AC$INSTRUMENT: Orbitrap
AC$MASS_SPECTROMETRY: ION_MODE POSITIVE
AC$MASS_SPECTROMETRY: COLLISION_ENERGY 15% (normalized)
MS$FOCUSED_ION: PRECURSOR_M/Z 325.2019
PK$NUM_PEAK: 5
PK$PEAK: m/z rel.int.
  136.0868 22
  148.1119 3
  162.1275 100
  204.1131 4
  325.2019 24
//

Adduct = [M+H]+
Formula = C19H24N4O
Rdbe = 10
Groups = amide, aniline nitrogen, benzene ring, pyridine
Name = 2-(2,4-dimethylanilino)-N'-[(6-methyl-2-pyridinyl)methylene]butanohydrazide
Smiles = CCC(Nc1ccc(C)cc1C)C(=O)NN=Cc1cccc(C)n1
